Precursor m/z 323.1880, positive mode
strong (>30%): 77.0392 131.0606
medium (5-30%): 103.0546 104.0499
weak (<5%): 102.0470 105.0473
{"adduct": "[M+H]+", "neutral_mass": "322.1794", "candidate_formulas": "C16H23FN4O2 (+0.7 ppm), C19H22N4O (+4.2 ppm), C15H27FO6 (+4.8 ppm), C9H20F2N10O (+5.5 ppm); 24 CHNOPSFCl formulas within 10 ppm", "formula": "C19H22N4O", "fragments": "131.0606 C8H7N2+; 104.0499 C7H6N+; 103.0546 C8H7+; 102.0470 C8H6+; 77.0392 C6H5+", "smiles": "CCc1ccccc1NC(=O)CN(C)Cc1ccc2cn[nH]c2c1", "instrument": "Bruker timsTOF Pro 2", "collision_energy": "60 eV"}
